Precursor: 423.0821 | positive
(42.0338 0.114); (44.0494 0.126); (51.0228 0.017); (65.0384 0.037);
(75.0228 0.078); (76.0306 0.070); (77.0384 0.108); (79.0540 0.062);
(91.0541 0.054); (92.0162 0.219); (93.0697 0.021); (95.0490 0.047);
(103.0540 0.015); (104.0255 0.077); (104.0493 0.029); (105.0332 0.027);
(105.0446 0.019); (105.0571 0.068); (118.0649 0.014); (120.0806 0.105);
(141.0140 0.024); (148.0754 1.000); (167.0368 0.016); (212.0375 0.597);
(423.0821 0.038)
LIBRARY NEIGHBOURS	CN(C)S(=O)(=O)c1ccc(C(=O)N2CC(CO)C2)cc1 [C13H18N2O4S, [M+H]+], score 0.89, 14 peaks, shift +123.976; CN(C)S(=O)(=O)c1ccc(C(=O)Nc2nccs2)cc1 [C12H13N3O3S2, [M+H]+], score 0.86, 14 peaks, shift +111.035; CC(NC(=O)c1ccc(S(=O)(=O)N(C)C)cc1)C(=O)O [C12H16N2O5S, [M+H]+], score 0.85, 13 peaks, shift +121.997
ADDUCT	[M+H]+
CANDIDATE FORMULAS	C19H16F2N2O5S (+0.1 ppm), C23H19O4PS (+1.6 ppm), C19H14ClF3N4O2 (-2.2 ppm), C11H21Cl2F5N4OS (+3.5 ppm), C15H10ClF3N10 (+4.2 ppm); 152 CHNOPSFCl formulas within 5 ppm
FORMULA	C19H16F2N2O5S
PRECURSOR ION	C19H17F2N2O5S+
SMILES	CN(C)S(=O)(=O)c1ccc(C(=O)OCc2cc(-c3ccc(F)cc3F)on2)cc1
INSTRUMENT	Orbitrap ID-X, MSn scans merged into one pseudo-MS2
COLLISION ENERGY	merged NCE 15/20/40/60
